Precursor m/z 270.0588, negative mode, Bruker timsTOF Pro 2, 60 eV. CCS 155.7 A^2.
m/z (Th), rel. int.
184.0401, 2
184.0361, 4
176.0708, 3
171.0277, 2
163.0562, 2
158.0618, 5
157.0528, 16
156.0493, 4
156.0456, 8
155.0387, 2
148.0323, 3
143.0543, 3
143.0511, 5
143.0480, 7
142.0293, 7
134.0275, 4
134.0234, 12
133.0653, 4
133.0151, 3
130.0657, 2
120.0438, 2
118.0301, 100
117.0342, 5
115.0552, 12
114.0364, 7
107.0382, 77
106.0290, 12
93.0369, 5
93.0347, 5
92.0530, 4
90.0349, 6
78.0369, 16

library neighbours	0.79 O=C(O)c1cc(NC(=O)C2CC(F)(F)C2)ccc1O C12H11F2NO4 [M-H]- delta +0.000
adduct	[M-H]-
formula	C12H11F2NO4
fragments	118.0301 C7H4NO-; 107.0382 C6H5NO-; 106.0290 C6H4NO-
smiles	CC1(C(=O)Nc2ccc(O)c(C(=O)O)c2)CC1(F)F
name	5-(2,2-difluoro-1-methylcyclopropaneamido)-2-hydroxybenzoic acid
